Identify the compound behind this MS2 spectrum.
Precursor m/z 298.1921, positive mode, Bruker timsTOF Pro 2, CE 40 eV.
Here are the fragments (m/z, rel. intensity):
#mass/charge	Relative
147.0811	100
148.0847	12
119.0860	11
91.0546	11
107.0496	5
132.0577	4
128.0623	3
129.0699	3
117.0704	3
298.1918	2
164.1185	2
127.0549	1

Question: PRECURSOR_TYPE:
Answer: [M+H]+
Question: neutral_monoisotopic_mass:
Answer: 297.1841
Question: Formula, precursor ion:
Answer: C18H24N3O+
Question: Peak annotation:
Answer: 147.0811 C10H11O+, 119.0860 C9H11+, 107.0496 C7H7O+, 91.0546 C7H7+
Question: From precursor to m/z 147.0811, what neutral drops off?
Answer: C8H13N3
Question: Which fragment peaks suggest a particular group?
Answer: 107.0496 = hydroxybenzyl, 91.0546 = benzyl/tropylium
Question: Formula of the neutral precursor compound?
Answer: C18H23N3O
Question: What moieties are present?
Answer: tertiary amine, benzene ring, piperidine, pyrazole
Question: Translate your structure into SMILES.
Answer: c1cc(C2CCCN(CCc3ccc4c(c3)CCO4)C2)[nH]n1
